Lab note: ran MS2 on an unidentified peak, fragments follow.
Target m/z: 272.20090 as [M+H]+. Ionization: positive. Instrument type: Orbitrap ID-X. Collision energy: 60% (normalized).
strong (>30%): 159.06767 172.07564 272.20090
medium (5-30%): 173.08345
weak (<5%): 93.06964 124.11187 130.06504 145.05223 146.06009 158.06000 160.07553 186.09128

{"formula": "C18H25NO", "name": "2-Nonylquinolin-4(1h)-One", "smiles": "CCCCCCCCCc1cc(=O)c2ccccc2[nH]1"}
